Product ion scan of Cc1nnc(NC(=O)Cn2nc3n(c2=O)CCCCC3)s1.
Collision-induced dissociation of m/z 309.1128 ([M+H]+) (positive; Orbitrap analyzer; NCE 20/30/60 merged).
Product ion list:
tall	96.080, 166.097 [C8H12N3O+]
medium	69.070 [C5H9+], 116.027 [C3H6N3S+], 194.092 [C9H12N3O2+], 309.113 [C12H17N6O2S+]
short	55.054 [C4H7+], 79.054
